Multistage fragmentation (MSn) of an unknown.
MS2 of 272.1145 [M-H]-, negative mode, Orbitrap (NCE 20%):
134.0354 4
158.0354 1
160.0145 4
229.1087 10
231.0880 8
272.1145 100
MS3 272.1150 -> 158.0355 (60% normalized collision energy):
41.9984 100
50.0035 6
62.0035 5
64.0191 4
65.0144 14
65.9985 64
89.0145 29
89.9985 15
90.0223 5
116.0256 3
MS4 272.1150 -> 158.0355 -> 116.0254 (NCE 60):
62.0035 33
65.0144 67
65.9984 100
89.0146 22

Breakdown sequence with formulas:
C13H14N5O2- -(C5H10N2O)-> C8H4N3O- -(C2H2O)-> C6H2N3-
Based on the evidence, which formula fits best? C13H15N5O2
Suggested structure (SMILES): Cc1noc(-c2ccc(NC(=O)N3CCCC3)cn2)n1
